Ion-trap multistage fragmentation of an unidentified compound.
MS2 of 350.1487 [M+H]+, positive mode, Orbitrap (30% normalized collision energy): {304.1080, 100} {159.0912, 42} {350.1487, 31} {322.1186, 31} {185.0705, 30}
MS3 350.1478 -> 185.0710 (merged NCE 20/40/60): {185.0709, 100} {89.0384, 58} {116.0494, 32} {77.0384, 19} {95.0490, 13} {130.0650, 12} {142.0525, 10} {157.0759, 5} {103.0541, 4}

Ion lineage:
C20H20N3O3+ -(C9H11NO2)-> C11H9N2O+
{"formula": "C20H19N3O3", "name": "ETHYL 3-(3-METHYL-1-PHENYL-1H-PYRAZOLE-5-AMIDO)BENZOATE", "smiles": "CCOC(=O)c1cccc(NC(=O)c2cc(C)nn2-c2ccccc2)c1"}
